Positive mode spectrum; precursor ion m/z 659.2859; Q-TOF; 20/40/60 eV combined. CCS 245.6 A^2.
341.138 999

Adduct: [2M+Na]+
Formula: C19H18N4O
Fragments: 341.138 C19H18N4NaO+
Rdbe: 13
